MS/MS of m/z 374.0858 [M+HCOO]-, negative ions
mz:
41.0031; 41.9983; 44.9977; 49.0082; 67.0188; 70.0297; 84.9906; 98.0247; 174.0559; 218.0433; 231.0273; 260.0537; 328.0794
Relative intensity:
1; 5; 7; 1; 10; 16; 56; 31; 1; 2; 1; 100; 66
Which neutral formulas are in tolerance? C15H14F3NO4 (+0.3 ppm), C7H16ClF4N5O3 (-0.6 ppm), C13H11N7O4 (+1.0 ppm), C12H16ClN5O4 (-4.5 ppm); 33 CHNOPSFCl formulas within 5 ppm
From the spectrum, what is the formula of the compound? C15H14F3NO4
Fragmentation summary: 328.0794 C15H13F3NO4-; 260.0537 C11H9F3NO3-; 98.0247 C4H4NO2-; 84.9906 CF3O-; 70.0297 C3H4NO-
Which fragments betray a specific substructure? 41.9983 = cyanate
Any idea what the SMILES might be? CC(O)(CNC(=O)c1ccc(OC(F)(F)F)cc1)c1ccco1
Instrument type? Orbitrap ID-X, MSn scans merged into one pseudo-MS2
CE: stepped or merged NCE 15/20/40/60
